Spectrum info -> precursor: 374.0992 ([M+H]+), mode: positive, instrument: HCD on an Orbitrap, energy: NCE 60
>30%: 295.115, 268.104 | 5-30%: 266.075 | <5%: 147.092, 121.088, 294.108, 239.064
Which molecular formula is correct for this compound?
C18H19N3O2S2
SMILES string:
CCCc1cc(-c2nc(-c3ccc(NS(C)(=O)=O)cc3)cs2)ccn1
